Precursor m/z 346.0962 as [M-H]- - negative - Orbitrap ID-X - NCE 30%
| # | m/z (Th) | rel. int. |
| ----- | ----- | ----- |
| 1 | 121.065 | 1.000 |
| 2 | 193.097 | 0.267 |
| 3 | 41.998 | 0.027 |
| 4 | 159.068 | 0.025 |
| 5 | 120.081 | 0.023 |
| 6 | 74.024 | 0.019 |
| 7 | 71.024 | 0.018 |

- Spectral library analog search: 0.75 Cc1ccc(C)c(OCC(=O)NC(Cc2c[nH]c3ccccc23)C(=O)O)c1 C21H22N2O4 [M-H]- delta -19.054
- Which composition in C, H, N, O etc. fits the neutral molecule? C17H18ClN3O3
- Putative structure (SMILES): Cc1cccc(OCC(=O)NNC(=O)Nc2cccc(Cl)c2)c1C
